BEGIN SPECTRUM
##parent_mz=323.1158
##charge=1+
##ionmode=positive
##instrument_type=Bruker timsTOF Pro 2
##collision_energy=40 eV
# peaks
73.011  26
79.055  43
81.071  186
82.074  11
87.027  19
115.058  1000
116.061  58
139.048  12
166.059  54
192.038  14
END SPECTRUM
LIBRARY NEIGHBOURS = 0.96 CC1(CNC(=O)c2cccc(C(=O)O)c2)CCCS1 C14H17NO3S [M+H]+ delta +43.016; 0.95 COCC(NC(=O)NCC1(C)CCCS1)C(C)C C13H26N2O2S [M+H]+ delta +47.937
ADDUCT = [M+H]+
NEUTRAL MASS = 322.1075
FORMULA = C12H17F3N4OS
PRECURSOR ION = C12H18F3N4OS+
RDBE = 5
GROUPS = urea; thioether; pyrazole; trifluoromethyl
SMILES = CC1(CNC(=O)Nc2cnn(CC(F)(F)F)c2)CCCS1
